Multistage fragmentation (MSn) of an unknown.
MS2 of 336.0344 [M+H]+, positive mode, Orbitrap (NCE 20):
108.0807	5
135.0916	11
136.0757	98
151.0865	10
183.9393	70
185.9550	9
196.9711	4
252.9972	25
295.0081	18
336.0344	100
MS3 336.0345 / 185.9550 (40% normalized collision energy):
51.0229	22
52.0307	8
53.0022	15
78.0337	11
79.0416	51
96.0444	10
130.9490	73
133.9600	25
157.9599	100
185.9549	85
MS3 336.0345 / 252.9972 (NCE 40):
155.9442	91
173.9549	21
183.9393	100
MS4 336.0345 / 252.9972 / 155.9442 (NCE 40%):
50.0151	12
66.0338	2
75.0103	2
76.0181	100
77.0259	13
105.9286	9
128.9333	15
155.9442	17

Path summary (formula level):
C14H15BrN3O2+, minus C8H10N2O gives C6H5BrNO+
C14H15BrN3O2+, minus C4H5NO gives C10H10BrN2O+, minus C5H7NO gives C5H3BrN+
Suggest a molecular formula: C14H14BrN3O2. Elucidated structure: Cc1cc(C2CCCN2C(=O)c2cncc(Br)c2)on1.
